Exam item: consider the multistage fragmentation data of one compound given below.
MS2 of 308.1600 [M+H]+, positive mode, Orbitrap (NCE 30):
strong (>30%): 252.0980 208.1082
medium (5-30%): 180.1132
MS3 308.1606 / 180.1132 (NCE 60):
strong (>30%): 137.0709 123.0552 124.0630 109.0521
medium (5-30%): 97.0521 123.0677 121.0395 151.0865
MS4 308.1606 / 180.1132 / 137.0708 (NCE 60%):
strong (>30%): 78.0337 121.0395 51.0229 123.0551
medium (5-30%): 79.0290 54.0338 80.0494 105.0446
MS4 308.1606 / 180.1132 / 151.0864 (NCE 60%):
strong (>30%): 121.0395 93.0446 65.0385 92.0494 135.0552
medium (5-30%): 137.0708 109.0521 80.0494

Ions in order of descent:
C15H22N3O4+, minus C6H8O3 gives C9H14N3O+, minus C2H5N gives C7H9N2O+
C15H22N3O4+, minus C6H8O3 gives C9H14N3O+, minus CH3N gives C8H11N2O+
Q: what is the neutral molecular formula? C15H21N3O4. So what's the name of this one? Tert-butyl 4-(2-methoxypyridin-4-yl)-3-oxopiperazine-1-carboxylate. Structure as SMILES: COc1cc(N2CCN(C(=O)OC(C)(C)C)CC2=O)ccn1.
